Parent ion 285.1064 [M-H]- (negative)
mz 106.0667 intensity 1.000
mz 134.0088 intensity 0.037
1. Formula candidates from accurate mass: C16H18N2OS (-1.1 ppm), C11H21F2O4P (-3.1 ppm), C12H21ClF2O3 (-3.7 ppm), C9H15FN8S (+4.3 ppm), C10H20F2N2O3S (-9.1 ppm); 32 CHNOPSFCl formulas within 10 ppm
2. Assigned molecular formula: C16H18N2OS
3. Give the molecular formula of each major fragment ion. 134.0088 C7H4NS-, 106.0667 C7H8N-
4. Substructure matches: amide, thioether, benzene ring, pyridine
5. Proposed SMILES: CSc1ccc(CNC(=O)Cc2ccncc2C)cc1
6. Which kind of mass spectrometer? Bruker timsTOF Pro 2
7. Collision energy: 60 eV
8. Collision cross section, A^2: 183.6
